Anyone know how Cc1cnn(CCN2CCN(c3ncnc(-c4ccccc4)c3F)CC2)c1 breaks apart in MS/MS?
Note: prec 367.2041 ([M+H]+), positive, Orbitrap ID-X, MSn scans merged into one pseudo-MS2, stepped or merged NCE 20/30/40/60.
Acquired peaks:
Dominant [over 30%]: 216.0932 [C12H11FN3+],242.1088 [C14H13FN3+],285.1510 [C16H18FN4+],367.2031 [C20H24FN6+]
Intermediate [5 to 30%]: 44.0495 [C2H6N+],70.0650 [C4H8N+],81.0697 [C6H9+],95.0489,146.0399,164.0505,222.1026 [C14H12N3+],265.1447 [C16H17N4+]
Minor [up to 5%]: 79.0541 [C6H7+],95.0853,154.0398,173.0509 [C10H6FN2+],174.1276,214.0776 [C12H9FN3+]
